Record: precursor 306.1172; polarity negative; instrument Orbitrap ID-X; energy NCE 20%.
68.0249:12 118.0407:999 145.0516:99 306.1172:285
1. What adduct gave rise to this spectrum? [M-H]-
2. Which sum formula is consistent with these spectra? C14H15F2N5O
3. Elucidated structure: O=C(NC1CCC(F)(F)CC1)c1cccnc1-n1cncn1
